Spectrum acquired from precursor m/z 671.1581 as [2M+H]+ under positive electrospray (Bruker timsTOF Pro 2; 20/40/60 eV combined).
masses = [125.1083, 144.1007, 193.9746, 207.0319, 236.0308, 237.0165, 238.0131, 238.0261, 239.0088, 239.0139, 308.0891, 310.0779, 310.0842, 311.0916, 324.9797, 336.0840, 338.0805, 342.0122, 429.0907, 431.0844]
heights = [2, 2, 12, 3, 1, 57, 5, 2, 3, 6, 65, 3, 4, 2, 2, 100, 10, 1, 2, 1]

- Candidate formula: C15H17N3O2S2
- Identity: 3-(propan-2-yl)-4-[2-(thiophen-2-yl)-1,3-thiazole-4-carbonyl]piperazin-2-one
- Proposed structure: CC(C)C1C(=O)NCCN1C(=O)c1csc(-c2cccs2)n1
